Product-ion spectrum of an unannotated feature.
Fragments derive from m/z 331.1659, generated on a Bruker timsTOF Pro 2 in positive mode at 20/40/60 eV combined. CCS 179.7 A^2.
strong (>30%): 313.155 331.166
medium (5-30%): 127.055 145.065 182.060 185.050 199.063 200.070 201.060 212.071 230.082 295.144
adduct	[M+H]+
neutral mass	330.1580
precursor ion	C18H23N2O4+
fragments	313.155 C18H21N2O3+, 295.144 C18H19N2O2+, 230.082 C13H12NO3+, 212.071 C13H10NO2+, 200.070 C12H10NO2+
neutral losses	H2O (water) to 313.155; H4O2 (two waters) to 295.144
formula	C18H22N2O4
rdbe	9
groups	amide, alcohol, benzene ring, pyridine
smiles	C(Oc1cccc(Oc2ccnc(C(=O)NC)c2)c1C)C(O)CC
